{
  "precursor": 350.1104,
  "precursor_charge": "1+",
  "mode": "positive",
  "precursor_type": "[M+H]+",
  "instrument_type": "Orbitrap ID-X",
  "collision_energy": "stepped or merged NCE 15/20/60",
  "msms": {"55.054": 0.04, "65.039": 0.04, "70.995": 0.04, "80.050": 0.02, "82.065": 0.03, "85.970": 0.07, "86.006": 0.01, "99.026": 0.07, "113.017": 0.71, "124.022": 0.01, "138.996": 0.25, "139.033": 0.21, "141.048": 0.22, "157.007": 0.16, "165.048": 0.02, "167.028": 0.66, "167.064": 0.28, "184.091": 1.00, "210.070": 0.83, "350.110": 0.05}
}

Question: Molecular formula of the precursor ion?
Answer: C15H20N5OS2+
Question: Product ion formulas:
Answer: 210.070 C9H12N3OS+, 184.091 C8H14N3S+, 167.064 C8H11N2S+, 167.028 C7H7N2OS+, 141.048 C6H9N2S+, 139.033 C6H7N2S+, 138.996 C5H3N2OS+, 113.017 C4H5N2S+
Question: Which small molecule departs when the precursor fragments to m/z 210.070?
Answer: C6H8N2S
Question: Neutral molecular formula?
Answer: C15H19N5OS2
Question: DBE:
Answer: 9
Question: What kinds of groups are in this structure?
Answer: aniline nitrogen; urea; piperidine; thiazole
Question: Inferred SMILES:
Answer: O=C(Nc1nc(C2CC2)cs1)NC1CCN(c2nccs2)CC1
